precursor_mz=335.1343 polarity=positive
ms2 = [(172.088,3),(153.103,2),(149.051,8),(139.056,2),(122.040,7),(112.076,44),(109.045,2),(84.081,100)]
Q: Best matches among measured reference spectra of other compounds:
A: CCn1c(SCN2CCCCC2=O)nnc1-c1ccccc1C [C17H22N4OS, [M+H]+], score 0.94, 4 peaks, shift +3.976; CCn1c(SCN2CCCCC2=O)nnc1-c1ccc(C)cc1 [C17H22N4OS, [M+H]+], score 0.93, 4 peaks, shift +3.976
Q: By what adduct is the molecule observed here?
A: [M+H]+
Q: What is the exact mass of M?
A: 334.1264
Q: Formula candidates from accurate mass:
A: C16H19FN4OS (+2.0 ppm), C16H22N4S2 (-4.7 ppm), C17H20FN2O2P (+7.1 ppm), C9H20F2N4O7 (-8.9 ppm); 62 CHNOPSFCl formulas within 10 ppm
Q: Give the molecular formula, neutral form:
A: C16H19FN4OS
Q: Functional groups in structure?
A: lactam, thioether, benzene ring, aryl fluoride
Q: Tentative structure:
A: CCn1c(SCN2CCCCC2=O)nnc1-c1ccc(F)cc1
Q: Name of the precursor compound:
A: 1-({[4-ethyl-5-(4-fluorophenyl)-4H-1,2,4-triazol-3-yl]sulfanyl}methyl)piperidin-2-one
Q: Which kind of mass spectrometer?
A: Bruker timsTOF Pro 2
Q: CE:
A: 40 eV
Q: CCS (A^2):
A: 175.9
